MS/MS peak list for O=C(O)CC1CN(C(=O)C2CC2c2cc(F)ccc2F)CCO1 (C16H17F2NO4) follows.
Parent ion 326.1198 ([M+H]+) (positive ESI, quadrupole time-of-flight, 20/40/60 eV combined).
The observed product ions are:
mass/charge  Abund        Annotation
======================================
181.047      100          C10H7F2O+
153.051      59           C9H7F2+
127.036      57           C7H5F2+
133.046      52
146.082      24           C6H12NO3+
326.121      18           C16H18F2NO4+
151.036      18           C9H5F2+
128.071      17           C6H10NO2+
CCS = 169.6
